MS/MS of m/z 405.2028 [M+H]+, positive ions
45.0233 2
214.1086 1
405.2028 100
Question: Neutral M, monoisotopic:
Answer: 404.1961
Question: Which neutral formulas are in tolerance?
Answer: C22H24N6O2 (-1.4 ppm), C19H25FN6O3 (-4.2 ppm), C18H33Cl2F3N2 (-4.4 ppm); 61 CHNOPSFCl formulas within 5 ppm
Question: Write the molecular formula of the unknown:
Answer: C22H24N6O2
Question: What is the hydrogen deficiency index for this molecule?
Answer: 14
Question: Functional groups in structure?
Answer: amide, benzene ring, pyridine, piperazine
Question: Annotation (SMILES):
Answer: C1CN(C(=O)COc2ccccc2)CCN1c1ccc(Nc2cc(C)ccn2)nn1
Question: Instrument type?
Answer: Orbitrap ID-X
Question: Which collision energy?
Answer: NCE 20
